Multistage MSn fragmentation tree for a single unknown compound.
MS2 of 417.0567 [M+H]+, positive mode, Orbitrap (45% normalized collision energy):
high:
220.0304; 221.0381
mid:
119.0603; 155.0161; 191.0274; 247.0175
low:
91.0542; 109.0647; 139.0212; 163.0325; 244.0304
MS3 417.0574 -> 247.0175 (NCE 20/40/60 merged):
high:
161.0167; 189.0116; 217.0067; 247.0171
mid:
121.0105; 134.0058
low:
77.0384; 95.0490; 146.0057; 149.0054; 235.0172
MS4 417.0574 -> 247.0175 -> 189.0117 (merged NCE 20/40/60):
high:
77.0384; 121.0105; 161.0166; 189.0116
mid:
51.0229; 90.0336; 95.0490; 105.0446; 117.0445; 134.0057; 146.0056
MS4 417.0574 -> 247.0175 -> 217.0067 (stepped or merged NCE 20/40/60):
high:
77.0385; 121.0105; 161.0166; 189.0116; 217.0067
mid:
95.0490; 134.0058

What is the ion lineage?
C19H17N2O5S2+ -(C8H10O2S)-> C11H7N2O3S+ -(C2H2O2)-> C9H5N2OS+
C19H17N2O5S2+ -(C8H10O2S)-> C11H7N2O3S+ -(CH2O)-> C10H5N2O2S+
Formula: C19H16N2O5S2
Smiles: c1(-c2csc(NC(=O)CS(=O)(=O)c3ccc(C)cc3)n2)ccc2c(c1)OCO2
